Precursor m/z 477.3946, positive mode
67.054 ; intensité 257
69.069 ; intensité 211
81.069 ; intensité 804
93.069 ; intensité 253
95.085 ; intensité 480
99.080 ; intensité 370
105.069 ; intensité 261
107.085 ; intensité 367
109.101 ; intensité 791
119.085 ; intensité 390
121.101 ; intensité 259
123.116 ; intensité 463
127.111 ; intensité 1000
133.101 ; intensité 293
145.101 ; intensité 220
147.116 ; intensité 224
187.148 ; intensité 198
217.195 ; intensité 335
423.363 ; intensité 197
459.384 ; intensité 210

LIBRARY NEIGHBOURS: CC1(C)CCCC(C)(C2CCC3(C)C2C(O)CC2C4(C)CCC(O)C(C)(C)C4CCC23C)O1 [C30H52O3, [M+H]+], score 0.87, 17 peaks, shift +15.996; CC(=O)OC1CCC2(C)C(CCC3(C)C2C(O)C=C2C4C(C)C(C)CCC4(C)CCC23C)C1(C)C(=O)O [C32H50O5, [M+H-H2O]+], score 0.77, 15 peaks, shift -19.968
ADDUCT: [M+H]+
CANDIDATE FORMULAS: C21H46F2N10 (-0.4 ppm), C30H52O4 (+1.6 ppm), C28H49FN4O (-3.6 ppm), C31H53FS (+4.5 ppm), C23H49FN6O3 (+4.8 ppm); 12 CHNOPSFCl formulas within 5 ppm
FORMULA: C30H52O4
CLASS: Lipids and lipid-like molecules > Prenol lipids > Terpene glycosides
NP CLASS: Terpenoids; Triterpenoids
GROUPS: alcohol, steroid-type tetracycle
SMILES: CC1(C)CCCC(C)(C2CCC3(C)C2C(O)CC2C4(C)CCC(O)C(C)(C)C4C(O)CC23C)O1
NAME: Panaxatriol
INSTRUMENT: Orbitrap ID-X
COLLISION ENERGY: stepped or merged NCE 20/30/60
